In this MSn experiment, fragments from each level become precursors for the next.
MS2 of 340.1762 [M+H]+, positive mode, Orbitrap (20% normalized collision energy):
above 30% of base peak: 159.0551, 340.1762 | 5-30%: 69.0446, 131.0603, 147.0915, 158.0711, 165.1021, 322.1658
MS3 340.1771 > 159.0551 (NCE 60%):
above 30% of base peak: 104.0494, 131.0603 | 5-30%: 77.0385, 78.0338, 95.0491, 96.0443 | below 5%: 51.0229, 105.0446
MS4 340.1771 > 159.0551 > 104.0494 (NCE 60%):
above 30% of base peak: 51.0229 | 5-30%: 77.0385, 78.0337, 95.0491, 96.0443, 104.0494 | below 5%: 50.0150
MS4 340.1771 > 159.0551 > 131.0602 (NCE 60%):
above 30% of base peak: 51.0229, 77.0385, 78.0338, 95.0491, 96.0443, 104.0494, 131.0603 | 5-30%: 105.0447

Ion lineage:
C18H22N5O2+ -(C9H15N3O)-> C9H7N2O+ -(C2HNO)-> C7H6N+
C18H22N5O2+ -(C9H15N3O)-> C9H7N2O+ -(CO)-> C8H7N2+
Neutral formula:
C18H21N5O2
Top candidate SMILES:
c1ccc2[nH]cc(CC(=O)NC3CC(Cn4cccn4)CC3O)c2n1
